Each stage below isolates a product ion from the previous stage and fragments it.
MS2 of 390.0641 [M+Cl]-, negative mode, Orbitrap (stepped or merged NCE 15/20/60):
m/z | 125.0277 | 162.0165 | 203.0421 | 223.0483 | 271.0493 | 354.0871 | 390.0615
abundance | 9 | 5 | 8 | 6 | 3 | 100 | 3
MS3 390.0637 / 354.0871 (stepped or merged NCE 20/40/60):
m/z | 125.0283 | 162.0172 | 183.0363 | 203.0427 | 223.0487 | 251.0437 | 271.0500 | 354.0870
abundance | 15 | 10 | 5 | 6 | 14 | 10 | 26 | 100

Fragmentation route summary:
C16H13ClF4N3O2-, minus ClH gives C16H12F4N3O2-
formula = C16H13F4N3O2
smiles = NC1(C(=O)Nc2ccc(Oc3ccc(C(F)(F)F)cn3)c(F)c2)CC1
